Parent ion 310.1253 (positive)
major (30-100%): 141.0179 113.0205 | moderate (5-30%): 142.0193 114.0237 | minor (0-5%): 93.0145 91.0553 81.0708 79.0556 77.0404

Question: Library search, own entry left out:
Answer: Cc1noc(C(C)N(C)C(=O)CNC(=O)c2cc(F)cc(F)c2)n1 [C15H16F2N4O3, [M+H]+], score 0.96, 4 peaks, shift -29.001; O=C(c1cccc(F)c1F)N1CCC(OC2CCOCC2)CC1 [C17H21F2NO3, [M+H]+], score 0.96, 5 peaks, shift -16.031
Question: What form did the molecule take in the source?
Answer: [M+H]+
Question: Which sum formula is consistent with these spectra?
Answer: C16H17F2NO3
Question: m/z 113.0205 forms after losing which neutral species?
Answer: C10H15NO3
Question: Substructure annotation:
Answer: carboxylic acid, amide, benzene ring, pyrrolidine, aryl fluoride
Question: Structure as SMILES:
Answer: c1(C(=O)N2C(C(=O)O)CC3CCCCC32)cccc(F)c1F
Question: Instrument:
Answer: Bruker timsTOF Pro 2
Question: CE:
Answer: 60 eV
Question: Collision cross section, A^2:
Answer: 164.4
